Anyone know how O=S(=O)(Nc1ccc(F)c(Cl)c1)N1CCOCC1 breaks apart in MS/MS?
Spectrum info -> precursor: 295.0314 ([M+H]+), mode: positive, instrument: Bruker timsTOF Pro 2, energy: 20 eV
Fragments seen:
86.0602 | 73 C4H8NO+; 144.0021 | 64 C6H4ClFN+
145.0090 | 100; 146.0186 | 10
196.1042 | 15; 231.0693 | 25
CCS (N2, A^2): 158.1
